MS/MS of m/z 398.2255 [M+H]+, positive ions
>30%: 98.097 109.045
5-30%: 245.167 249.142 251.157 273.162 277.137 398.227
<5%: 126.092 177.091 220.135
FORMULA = C23H28FN3O2
GROUPS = amide, urea, benzene ring, piperidine, aryl fluoride
NAME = N3-[(4-FLUOROPHENYL)METHYL]-3-METHYL-N1-(2-PHENYLETHYL)PIPERIDINE-1,3-DICARBOXAMIDE
SMILES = CC1(C(=O)NCc2ccc(F)cc2)CCCN(C(=O)NCCc2ccccc2)C1
INSTRUMENT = Orbitrap ID-X
COLLISION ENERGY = NCE 30
